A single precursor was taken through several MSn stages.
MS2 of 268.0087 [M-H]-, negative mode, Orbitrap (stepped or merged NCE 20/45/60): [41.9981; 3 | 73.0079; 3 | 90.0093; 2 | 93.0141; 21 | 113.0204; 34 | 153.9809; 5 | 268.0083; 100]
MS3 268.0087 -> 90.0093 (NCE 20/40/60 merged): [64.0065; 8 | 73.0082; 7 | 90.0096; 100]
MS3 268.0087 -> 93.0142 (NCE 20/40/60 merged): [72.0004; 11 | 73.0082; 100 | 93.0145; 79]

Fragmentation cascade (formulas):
C11H5ClF2N3O- -(C7H5ClF2O)-> C4N3-
C11H5ClF2N3O- -(C5H3ClFN3O)-> C6H2F-
Q: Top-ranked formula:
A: C11H6ClF2N3O
Q: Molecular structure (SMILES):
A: O=C(Nc1cnc(Cl)nc1)c1ccc(F)c(F)c1
